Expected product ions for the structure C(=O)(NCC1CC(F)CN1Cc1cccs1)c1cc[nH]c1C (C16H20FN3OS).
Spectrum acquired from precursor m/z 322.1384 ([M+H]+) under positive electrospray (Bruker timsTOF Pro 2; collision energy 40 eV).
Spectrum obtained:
+++, 30-100%: m/z 108.0450 [C6H6NO+],97.0113
++, 5-30%: m/z 204.0487 [C11H10NOS+],198.0755 [C10H13FNS+],120.0451 [C7H6NO+],102.0721 [C5H9FN+]
+, 0-5%: m/z 145.0780 [C6H10FN2O+]
Ion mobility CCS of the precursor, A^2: 172.0
